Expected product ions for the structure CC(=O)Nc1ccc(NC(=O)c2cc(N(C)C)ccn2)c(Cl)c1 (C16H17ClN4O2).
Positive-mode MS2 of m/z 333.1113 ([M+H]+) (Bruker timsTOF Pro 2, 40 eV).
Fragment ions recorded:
79.0420 2 C5H5N+
80.0497 2 C5H6N+
81.0574 3
92.0501 3 C6H6N+
93.0578 3
94.0659 5
106.0533 6 C6H6N2+
121.0770 100
139.0871 2
167.0377 10 C8H8ClN2+
315.1007 5 C16H16ClN4O+
